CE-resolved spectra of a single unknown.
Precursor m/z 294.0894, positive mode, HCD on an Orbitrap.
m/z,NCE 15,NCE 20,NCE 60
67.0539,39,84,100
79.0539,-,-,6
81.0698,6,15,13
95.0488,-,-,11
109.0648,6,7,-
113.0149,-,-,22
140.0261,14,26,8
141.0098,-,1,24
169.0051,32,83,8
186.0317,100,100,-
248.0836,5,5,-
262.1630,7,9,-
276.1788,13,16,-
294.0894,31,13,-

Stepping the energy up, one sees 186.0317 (C8H9ClNO2+) lose its lead to 67.0539 (C5H7+).
Adduct	[M+H]+
Fragments	186.0317 C8H9ClNO2+, 169.0051 C8H6ClO2+, 141.0098 C7H6ClO+, 140.0261 C7H7ClN+, 113.0149 C6H6Cl+, 95.0488 C6H7O+, 81.0698 C6H9+, 67.0539 C5H7+
Formula	C15H16ClNO3
Smiles	O=C(CC1C=CCC1)NC(C(=O)O)c1ccc(Cl)cc1
